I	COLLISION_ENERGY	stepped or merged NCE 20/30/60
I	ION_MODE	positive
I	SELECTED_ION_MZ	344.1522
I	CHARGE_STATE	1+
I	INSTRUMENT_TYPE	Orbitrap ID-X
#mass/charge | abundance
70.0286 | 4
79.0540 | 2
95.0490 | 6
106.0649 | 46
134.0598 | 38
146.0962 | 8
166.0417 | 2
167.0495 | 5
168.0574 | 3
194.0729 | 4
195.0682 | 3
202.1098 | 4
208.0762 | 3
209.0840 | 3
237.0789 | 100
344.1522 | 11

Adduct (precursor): [M+H]+. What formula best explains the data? C19H22ClN3O. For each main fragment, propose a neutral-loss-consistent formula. 237.0789 C12H14ClN2O+, 194.0729 C11H13ClN+, 146.0962 C10H12N+, 134.0598 C8H8NO+, 106.0649 C7H8N+. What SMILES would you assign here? Cc1ccc(N2CCN(C(=O)N(C)c3ccccc3)CC2)cc1Cl.
